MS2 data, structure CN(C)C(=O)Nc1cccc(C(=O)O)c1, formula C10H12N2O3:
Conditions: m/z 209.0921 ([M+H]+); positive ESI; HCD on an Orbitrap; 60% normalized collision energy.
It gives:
44.0493:2 46.0649:28 56.0128:2 65.0382:8 72.0440:100 90.0334:12 136.0390:6 146.0232:4 146.0349:3
